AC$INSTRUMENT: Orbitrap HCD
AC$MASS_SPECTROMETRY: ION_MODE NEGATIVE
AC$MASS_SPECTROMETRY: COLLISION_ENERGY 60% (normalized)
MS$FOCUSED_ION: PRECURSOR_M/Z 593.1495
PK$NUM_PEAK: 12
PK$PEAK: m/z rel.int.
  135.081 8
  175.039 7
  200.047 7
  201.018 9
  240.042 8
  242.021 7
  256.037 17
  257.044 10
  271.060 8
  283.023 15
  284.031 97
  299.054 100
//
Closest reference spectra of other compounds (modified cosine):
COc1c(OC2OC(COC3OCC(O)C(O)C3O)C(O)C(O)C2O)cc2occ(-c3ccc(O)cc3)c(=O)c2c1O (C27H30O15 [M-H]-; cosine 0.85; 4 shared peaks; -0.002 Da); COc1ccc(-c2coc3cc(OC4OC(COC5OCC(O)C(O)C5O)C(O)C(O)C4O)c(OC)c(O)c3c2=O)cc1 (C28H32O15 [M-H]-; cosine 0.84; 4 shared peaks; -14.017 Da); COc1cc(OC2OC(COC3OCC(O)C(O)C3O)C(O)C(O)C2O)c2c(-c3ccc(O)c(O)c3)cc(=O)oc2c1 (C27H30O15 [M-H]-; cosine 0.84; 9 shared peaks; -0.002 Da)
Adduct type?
[M-H]-
Which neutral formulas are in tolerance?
C27H30O15 (-2.9 ppm), C16H28F6N6O9S (+4.2 ppm), C27H38Cl2FO5PS (+4.9 ppm); 452 CHNOPSFCl formulas within 5 ppm
Candidate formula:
C27H30O15
Fragment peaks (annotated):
299.054 C16H11O6-, 284.031 C15H8O6-, 283.023 C15H7O6-, 257.044 C14H9O5-, 256.037 C14H8O5-
Class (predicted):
Phenylpropanoids and polyketides > Coumarins and derivatives > Coumarin glycosides
Which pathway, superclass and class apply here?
Shikimates and Phenylpropanoids; Coumarins; Simple coumarins
Best-matching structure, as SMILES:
COc1cc(OC2OC(COC3OCC(O)(CO)C3O)C(O)C(O)C2O)c2c(-c3ccc(O)c(O)c3)cc(=O)oc2c1
Literature-reported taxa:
Hintonia standleyana, Hintonia latiflora
